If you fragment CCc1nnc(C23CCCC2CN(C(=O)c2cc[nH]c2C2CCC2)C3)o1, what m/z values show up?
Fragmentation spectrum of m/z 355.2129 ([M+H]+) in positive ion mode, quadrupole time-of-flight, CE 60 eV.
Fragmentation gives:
92.050(7) C6H6N+
120.045(100) C7H6NO+
148.076(9) C9H10NO+
CCS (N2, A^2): 184.4
